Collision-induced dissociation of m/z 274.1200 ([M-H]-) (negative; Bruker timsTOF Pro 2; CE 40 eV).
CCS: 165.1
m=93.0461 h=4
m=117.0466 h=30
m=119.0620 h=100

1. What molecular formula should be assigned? C14H17N3O3
2. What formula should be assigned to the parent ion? C14H16N3O3-
3. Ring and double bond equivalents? 8
4. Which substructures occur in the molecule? carboxylic acid, amide, piperidine, pyrimidine
5. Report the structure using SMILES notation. O=C(O)C1CCCN(C(=O)c2cncnc2C2CC2)C1
